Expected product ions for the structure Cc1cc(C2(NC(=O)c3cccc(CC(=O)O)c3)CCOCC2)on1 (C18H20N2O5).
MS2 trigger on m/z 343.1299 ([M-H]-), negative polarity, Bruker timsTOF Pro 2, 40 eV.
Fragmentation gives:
244.096 -- 0.22
228.102 -- 0.06
199.065 -- 0.08
198.093 -- 0.07
186.090 -- 0.13
181.097 -- 1.00
170.099 -- 0.08
161.024 -- 0.15
152.071 -- 0.24
136.063 -- 0.07
135.045 -- 0.39
127.076 -- 0.10
124.075 -- 0.06
122.062 -- 0.08
120.043 -- 0.08
117.036 -- 0.06
108.047 -- 0.08
95.027 -- 0.06
94.067 -- 0.10
91.056 -- 0.06
CCS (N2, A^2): 191.3
